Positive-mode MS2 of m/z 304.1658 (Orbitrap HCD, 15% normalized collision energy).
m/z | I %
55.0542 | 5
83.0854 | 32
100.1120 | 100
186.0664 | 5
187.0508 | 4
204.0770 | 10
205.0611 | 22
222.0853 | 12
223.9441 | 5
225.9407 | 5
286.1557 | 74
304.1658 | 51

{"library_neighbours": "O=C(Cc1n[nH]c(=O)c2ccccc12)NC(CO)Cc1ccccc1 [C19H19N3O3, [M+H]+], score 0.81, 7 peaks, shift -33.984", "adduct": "[M+H]+", "candidate_formulas": "C16H21N3O3 (+0.8 ppm), C9H21N9OS (-1.5 ppm), C12H25F3NO2P (+3.4 ppm); 11 CHNOPSFCl formulas within 5 ppm", "formula": "C16H21N3O3", "groups": "amide, alcohol, benzene ring", "smiles": "c1(=O)c2ccccc2c(C(=O)NC(CO)C(C)CC)nn1C"}
